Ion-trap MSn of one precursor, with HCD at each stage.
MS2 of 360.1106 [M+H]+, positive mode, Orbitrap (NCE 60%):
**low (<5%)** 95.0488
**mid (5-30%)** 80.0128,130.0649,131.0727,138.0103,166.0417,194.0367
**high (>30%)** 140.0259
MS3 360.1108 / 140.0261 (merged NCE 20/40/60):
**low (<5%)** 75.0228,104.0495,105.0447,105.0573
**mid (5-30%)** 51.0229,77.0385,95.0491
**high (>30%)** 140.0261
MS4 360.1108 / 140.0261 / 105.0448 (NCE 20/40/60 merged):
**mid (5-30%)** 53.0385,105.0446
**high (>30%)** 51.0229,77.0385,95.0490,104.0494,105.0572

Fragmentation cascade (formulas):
C18H19ClN3O3+, minus C11H12N2O3 gives C7H7ClN+
Q: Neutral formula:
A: C18H18ClN3O3
Q: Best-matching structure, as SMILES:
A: O=C(NC1CCN(c2ccccc2Cl)C1=O)c1onc2c1CCCC2
